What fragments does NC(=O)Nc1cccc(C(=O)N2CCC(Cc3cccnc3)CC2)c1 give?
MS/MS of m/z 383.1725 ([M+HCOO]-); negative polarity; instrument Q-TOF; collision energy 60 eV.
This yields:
(78.034,0.07) = C5H4N-, (92.051,0.28) = C6H6N-, (116.049,0.09) = C8H6N-, (118.066,0.15) = C8H8N-, (129.057,0.05), (135.054,0.09),
(144.081,0.87) = C10H10N-, (146.097,1.00) = C10H12N-, (159.056,0.10) = C9H7N2O-, (226.097,0.06) = C13H12N3O-, (294.157,0.05), (319.155,0.07) = C19H19N4O-
